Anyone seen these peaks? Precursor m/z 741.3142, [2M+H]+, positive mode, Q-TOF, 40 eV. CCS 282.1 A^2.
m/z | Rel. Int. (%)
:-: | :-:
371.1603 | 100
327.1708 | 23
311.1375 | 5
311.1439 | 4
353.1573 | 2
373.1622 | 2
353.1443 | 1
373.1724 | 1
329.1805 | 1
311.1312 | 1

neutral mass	370.1529
formula	C20H22N2O5
fragments	371.1603 C20H23N2O5+; 327.1708 C19H23N2O3+; 311.1375 C18H19N2O3+
smiles	c1(OC)cc2c(cc1OC)C(CC(=O)O)N(C(=O)Cc1cccnc1)CC2
